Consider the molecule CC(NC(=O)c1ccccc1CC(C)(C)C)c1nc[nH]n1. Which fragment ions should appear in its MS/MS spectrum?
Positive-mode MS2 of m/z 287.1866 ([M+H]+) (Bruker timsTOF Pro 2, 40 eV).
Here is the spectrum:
high: [142.078 157.102]
mid: [91.055 115.055 117.071 119.050 129.071 131.086 133.065 141.071 175.112]
low: [105.071 128.063 155.086]
